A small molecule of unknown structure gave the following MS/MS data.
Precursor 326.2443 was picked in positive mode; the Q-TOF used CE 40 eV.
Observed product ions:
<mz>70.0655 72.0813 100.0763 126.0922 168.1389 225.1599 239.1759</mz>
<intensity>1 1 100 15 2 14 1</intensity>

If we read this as [M+H]+, the neutral should be 326.2443 - 1.0073 = 325.2370 Da.
Even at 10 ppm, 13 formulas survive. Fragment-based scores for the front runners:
C10H31N9OS -0.6 ppm, 87%
C17H31N3O3 +1.5 ppm, 100%
C11H32N7O2P +4.7 ppm, 87%
C13H27N9O +9.7 ppm, 100%
Spectrum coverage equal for C17H31N3O3 and C13H27N9O. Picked C17H31N3O3, +1.5 ppm, RDBE 4.
Breaking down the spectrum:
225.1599 C12H21N2O2+, loss of C5H11NO
126.0922 C7H12NO+, loss of C10H20N2O2
100.0763 C5H10NO+, loss of C12H22N2O2; methylene-morpholinium
The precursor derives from N-[(1R,2S)-2-(3-methoxypyrrolidin-1-yl)cyclopentyl]-N-methyl-2-(morpholin-4-yl)acetamide (C17H31N3O3), SMILES COC1CCN(C2CCCC2N(C)C(=O)CN2CCOCC2)C1.
